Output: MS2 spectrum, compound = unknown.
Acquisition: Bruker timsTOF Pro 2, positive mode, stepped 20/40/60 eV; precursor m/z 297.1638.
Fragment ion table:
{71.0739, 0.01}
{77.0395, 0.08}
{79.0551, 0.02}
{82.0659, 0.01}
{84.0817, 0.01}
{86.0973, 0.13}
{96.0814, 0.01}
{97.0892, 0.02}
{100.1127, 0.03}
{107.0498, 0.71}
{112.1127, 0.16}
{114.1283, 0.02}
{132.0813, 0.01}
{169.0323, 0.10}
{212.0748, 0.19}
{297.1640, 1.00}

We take [M+H]+, so the intact neutral weighs 297.1638 - 1.0073 = 296.1565 Da.
Exam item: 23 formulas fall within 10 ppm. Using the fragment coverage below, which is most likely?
C15H24N2O2S +2.3 ppm, 100%
C10H25ClN6S +5.2 ppm, 93%
C15H21FN2O3 +9.8 ppm, 94%
Fragment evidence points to C15H24N2O2S; deviation +2.3 ppm, 5 rings plus double bonds.
Observed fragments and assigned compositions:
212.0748 C10H14NO2S+, loss of C5H11N
169.0323 C8H9O2S+, loss of C7H16N2
112.1127 C7H14N+, loss of C8H11NO2S
100.1127 C6H14N+, loss of C9H11NO2S
86.0973 C5H12N+, loss of C10H13NO2S
77.0395 C6H5+, loss of C9H20N2O2S; phenyl
Structural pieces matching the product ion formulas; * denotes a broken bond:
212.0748 *CCN(*)Cc1ccc(S(C)(=O)=O)cc1
169.0323 *Cc1ccc(S(C)(=O)=O)cc1
112.1127 *CCN(C)CC(*)(C)C
100.1127 *CN(C)CC(*)(C)C
Annotated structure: 1-[(4-methanesulfonylphenyl)methyl]-2,2,4-trimethylpiperazine (C15H24N2O2S), C1N(C)CCN(Cc2ccc(S(C)(=O)=O)cc2)C1(C)C
